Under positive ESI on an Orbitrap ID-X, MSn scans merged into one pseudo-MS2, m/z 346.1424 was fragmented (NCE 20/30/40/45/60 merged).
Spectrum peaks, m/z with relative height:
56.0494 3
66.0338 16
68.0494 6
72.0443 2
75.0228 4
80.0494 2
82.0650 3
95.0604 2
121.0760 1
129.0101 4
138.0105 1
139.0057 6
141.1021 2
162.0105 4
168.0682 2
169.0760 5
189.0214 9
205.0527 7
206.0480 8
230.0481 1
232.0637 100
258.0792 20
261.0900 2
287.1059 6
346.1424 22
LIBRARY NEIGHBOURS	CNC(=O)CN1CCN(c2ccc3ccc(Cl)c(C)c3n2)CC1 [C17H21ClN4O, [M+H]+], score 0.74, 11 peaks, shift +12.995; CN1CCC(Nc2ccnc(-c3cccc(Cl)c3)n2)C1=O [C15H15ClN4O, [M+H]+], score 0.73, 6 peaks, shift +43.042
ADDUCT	[M+H]+
NEUTRAL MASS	345.1356
CANDIDATE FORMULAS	C17H20ClN5O (-1.5 ppm), C10H19F4N7S (-2.2 ppm), C12H17F2N7O3 (-2.8 ppm), C15H24NO6P (+2.9 ppm); 32 CHNOPSFCl formulas within 5 ppm
FORMULA	C17H20ClN5O
RDBE	10
GROUPS	amide; tertiary amine; benzene ring; piperazine; aryl chloride
SMILES	CNC(=O)CN1CCN(c2ccc(-c3ccccc3Cl)nn2)CC1
